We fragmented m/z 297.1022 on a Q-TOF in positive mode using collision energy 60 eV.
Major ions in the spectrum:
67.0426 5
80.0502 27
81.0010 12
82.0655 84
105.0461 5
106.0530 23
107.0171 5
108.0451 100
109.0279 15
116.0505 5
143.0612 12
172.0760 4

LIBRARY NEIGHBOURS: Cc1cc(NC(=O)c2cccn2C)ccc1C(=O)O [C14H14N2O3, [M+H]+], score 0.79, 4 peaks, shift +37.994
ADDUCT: [M+H]+
FORMULA: C12H16N4O3S
PRECURSOR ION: C12H17N4O3S+
SMILES: Cn1cccc1C(=O)Nc1ccn(CCS(C)(=O)=O)n1
